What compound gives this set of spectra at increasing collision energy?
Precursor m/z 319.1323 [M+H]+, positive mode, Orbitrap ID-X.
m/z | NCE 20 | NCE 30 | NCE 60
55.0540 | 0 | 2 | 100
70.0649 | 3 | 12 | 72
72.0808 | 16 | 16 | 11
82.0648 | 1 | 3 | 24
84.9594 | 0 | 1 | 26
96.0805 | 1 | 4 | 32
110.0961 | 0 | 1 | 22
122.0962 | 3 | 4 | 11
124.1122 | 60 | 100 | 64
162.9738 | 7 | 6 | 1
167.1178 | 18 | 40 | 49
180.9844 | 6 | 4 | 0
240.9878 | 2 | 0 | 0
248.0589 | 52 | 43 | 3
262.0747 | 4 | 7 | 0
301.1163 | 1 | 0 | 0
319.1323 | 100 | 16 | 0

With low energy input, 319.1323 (C16H20ClN4O+) is the prominent product ion; with high energy input, 55.0540 (C4H7+) is.
FRAGMENTS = 248.0589 C12H11ClN3O+; 124.1122 C8H14N+; 122.0962 C8H12N+; 110.0961 C7H12N+; 96.0805 C6H10N+; 82.0648 C5H8N+; 72.0808 C4H10N+; 70.0649 C4H8N+
FORMULA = C16H19ClN4O
SMILES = c1(-c2cccc(Cl)c2)nnc(NC2CCN(C3CC3)CC2)o1
